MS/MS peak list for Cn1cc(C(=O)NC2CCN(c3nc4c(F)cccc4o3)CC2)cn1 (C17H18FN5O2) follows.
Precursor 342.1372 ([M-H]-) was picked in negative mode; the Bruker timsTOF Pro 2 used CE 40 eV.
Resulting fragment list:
M/Z,intensity,ion
81.046,0.279,C4H5N2-
150.022,0.430,
151.031,1.000,C7H4FN2O-
178.099,0.041,C9H12N3O-
204.058,0.113,C10H7FN3O-
342.141,0.048,
CCS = 190.6
